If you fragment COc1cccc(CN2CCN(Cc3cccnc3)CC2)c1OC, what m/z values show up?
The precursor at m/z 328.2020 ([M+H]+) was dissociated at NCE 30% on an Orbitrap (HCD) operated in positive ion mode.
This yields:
|Mass|I|assignment|
|---|---|---|
|136.052|0.52|C8H8O2+|
|151.075|1.00|C9H11O2+|
|176.118|0.04|C10H14N3+|
|199.087|0.07|C12H11N2O+|
|244.134|0.05||
|283.145|0.11|C17H19N2O2+|
|328.202|0.11|C19H26N3O2+|
